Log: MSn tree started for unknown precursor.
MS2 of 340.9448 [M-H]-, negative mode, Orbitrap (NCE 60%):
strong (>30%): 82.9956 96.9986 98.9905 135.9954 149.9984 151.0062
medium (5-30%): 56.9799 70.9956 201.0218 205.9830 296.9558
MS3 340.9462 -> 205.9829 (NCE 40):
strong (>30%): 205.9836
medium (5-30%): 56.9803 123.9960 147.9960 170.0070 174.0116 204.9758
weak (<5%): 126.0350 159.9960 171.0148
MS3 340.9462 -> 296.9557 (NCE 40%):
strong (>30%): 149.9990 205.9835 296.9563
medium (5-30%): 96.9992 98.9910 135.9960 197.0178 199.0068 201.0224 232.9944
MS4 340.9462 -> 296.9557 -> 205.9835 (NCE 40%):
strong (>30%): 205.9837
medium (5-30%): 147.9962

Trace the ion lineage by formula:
C12H6ClN2O4S2- -(CO2)-> C11H6ClN2O2S2-
formula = C12H7ClN2O4S2
smiles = s1c(C(=O)O)ccc1S(=O)(=O)Nc1ccc(Cl)c(C#N)c1
